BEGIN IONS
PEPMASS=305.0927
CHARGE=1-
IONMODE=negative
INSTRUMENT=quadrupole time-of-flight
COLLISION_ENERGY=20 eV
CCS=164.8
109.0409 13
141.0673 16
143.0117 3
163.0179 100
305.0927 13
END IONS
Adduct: [M-H]-
Candidate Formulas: C15H18ClF3O (+0.5 ppm), C13H14F4N2O2 (+2.7 ppm), C17H19ClO3 (-7.5 ppm), C10H15FN4O6 (+7.9 ppm); 52 CHNOPSFCl formulas within 10 ppm
Formula: C13H14F4N2O2
Rdbe: 6
Smiles: COC1CNCC1NC(=O)c1cccc(C(F)(F)F)c1F
